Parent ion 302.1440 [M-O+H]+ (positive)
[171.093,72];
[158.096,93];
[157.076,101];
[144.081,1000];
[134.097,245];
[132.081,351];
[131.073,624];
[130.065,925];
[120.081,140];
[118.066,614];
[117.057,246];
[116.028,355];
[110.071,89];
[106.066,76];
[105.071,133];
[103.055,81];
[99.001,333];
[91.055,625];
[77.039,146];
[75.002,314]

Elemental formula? C15H19N5OS. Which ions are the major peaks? 144.081 C10H10N+; 132.081 C9H10N+; 131.073 C9H9N+; 130.065 C9H8N+; 118.066 C8H8N+; 116.028 C3H6N3S+; 99.001 C3H3N2S+; 91.055 C7H7+. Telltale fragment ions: 91.055 = benzyl/tropylium; 77.039 = phenyl. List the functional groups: aniline nitrogen; urea; benzene ring. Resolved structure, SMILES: c1(NC(=O)N2Cc3ccccc3N(C)CC2C)nnc(C)s1. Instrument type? Bruker timsTOF Pro 2. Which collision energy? 60 eV. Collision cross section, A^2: 173.8.
